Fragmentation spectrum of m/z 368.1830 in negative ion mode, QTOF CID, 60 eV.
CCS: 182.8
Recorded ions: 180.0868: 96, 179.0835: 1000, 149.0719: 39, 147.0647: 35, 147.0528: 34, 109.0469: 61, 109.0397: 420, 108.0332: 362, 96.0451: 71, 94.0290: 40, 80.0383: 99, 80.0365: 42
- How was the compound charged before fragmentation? [M+HCOO]-
- Formula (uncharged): C16H25N3O4
- Connectivity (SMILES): CNC(=O)CC1(O)CCCN(C(=O)c2c(C)noc2C(C)C)C1
